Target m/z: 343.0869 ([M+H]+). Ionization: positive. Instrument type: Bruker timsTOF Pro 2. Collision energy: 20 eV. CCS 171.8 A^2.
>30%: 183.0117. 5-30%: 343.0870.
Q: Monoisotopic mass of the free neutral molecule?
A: 342.0787
Q: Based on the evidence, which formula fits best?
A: C16H14N4O3S
Q: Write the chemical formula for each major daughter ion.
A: 183.0117 C8H7O3S+
Q: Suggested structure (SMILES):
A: CS(=O)(=O)c1ccccc1C(=O)Nc1cccc(-c2nnc[nH]2)c1
